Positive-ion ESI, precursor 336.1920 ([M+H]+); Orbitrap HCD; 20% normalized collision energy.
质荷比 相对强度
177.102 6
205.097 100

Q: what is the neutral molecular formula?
C17H25N3O4
Which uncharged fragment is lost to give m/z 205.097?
C6H13NO2
Tentative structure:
CC(C)CC(NC(=O)Cn1nc2c(cc1=O)CCCCC2)C(=O)O
